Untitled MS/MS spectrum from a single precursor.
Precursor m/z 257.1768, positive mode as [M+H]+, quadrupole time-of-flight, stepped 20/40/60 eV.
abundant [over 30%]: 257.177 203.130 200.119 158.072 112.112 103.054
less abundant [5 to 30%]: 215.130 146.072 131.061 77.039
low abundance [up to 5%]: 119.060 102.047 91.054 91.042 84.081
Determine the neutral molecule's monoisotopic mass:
256.1688
Fragmentation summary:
215.130 C12H15N4+, 203.130 C11H15N4+, 200.119 C12H14N3+, 158.072 C9H8N3+, 146.072 C8H8N3+, 112.112 C7H14N+, 84.081 C5H10N+, 77.039 C6H5+
Which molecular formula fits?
C15H20N4
Putative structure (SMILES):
CCN(Cc1ncn(-c2ccccc2)n1)CC1CC1
